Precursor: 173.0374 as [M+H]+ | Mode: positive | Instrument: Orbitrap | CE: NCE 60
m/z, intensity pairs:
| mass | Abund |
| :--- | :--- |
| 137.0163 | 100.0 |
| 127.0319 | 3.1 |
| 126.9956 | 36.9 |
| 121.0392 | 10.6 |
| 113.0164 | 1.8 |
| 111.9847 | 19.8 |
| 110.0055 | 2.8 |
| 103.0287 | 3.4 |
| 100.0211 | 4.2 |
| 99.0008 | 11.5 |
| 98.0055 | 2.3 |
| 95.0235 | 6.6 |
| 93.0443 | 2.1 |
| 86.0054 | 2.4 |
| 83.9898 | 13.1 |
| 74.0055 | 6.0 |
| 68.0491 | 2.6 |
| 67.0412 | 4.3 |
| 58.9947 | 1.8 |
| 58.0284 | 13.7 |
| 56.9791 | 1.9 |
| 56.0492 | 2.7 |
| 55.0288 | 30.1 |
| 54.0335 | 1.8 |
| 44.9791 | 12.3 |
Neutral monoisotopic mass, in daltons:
172.0306
Formula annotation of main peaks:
137.0163 C6H5N2S+; 126.9956 C4H3N2OS+; 111.9847 C4H2NOS+
Top-ranked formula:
C6H8N2O2S
Equivalents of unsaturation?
4
Suggested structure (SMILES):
n1csc(NCC)c1C(=O)O
